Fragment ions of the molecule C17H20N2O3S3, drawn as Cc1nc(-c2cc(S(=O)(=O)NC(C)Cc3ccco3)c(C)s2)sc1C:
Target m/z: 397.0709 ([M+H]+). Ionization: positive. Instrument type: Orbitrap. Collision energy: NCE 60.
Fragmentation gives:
58.9950,3  81.0333,4  81.0697,8  83.0490,7  109.0647,5  155.9936,7  163.0448,3  164.0528,69  166.9984,4  174.0372,8  175.0451,4  176.0528,3  194.0092,4  208.0250,100  209.0328,17  224.0199,11
